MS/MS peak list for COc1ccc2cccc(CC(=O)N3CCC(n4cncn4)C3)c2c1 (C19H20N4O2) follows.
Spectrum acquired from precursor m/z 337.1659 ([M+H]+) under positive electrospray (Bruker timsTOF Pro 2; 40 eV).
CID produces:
70.0657 = 169 C4H8N+; 128.0623 = 35 C10H8+; 139.0979 = 284 C6H11N4+; 156.0576 = 25; 171.0808 = 999 C12H11O+
CCS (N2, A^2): 169.9
